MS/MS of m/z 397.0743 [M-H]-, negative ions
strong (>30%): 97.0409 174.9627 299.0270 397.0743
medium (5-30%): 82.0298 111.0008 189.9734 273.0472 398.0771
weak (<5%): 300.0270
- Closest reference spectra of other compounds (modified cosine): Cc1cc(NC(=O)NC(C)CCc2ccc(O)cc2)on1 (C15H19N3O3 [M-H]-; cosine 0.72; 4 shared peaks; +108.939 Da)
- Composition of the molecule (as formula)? C16H19ClN4O4S
- Assign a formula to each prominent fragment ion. 299.0270 C12H12ClN2O3S-, 273.0472 C11H14ClN2O2S-, 189.9734 C6H5ClNO2S-, 174.9627 C6H4ClO2S-, 111.0008 C6H4Cl-, 97.0409 C4H5N2O-, 82.0298 C4H4NO-
- Identify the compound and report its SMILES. Cc1cc(NC(=O)CN2CCN(S(=O)(=O)c3ccc(Cl)cc3)CC2)no1
- Name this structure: 2-[4-(4-chlorobenzenesulfonyl)piperazin-1-yl]-N-(5-methyl-1,2-oxazol-3-yl)acetamide
- MS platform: Bruker timsTOF Pro 2
- Collision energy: stepped 20/40/60 eV
- Collision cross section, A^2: 184.7
